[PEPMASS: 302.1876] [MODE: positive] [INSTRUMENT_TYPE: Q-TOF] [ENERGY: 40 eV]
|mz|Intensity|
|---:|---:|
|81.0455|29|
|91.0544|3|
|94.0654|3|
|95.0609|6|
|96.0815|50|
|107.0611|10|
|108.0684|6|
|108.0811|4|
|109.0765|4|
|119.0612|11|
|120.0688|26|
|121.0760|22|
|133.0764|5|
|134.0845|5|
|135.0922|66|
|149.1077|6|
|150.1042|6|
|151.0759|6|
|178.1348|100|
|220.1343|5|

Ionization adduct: [M+H]+
What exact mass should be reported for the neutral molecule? 301.1790
Precursor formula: C17H24N3O2+
Main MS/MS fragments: 178.1348 C10H16N3+; 135.0922 C8H11N2+; 121.0760 C7H9N2+; 120.0688 C7H8N2+; 119.0612 C7H7N2+; 107.0611 C6H7N2+; 96.0815 C6H10N+; 81.0455 C4H5N2+
Ion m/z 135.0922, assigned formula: C8H11N2+
What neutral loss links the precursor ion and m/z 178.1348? C7H8O2
Which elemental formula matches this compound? C17H23N3O2
Index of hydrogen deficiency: 8
Which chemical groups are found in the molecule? methoxy, tertiary amine, benzene ring, piperidine, pyrazole
Inferred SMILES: COc1cccc(OCCN2CCCC(c3ccn[nH]3)C2)c1
